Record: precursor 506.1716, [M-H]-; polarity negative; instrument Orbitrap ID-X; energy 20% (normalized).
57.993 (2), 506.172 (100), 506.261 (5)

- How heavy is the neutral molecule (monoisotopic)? 507.1801
- Elemental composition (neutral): C23H25N9O3S
- Write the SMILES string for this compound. CNc1ccc(-c2nc(N3CCOCC3)c3sc(CN(C)c4ncc(C(=O)NO)cn4)cc3n2)cn1
